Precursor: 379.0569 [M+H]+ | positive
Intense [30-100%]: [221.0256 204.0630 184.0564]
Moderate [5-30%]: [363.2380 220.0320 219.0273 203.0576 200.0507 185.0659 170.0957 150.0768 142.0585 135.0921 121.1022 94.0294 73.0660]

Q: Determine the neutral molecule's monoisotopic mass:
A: 378.0486
Q: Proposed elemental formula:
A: C17H12F2N2O4S
Q: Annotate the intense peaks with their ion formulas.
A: 204.0630 C12H8F2N+
Q: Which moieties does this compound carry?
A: carboxylic acid, aniline nitrogen, sulfonamide, benzene ring, aryl fluoride
Q: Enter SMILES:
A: O=C(O)c1cc(S(=O)(=O)Nc2ccc(F)cc2-c2ccc(F)cc2)c[nH]1
Q: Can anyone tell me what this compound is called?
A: 4-({4',5-difluoro-[1,1'-biphenyl]-2-yl}sulfamoyl)-1H-pyrrole-2-carboxylic acid
Q: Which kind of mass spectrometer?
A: Bruker timsTOF Pro 2
Q: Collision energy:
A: 40 eV
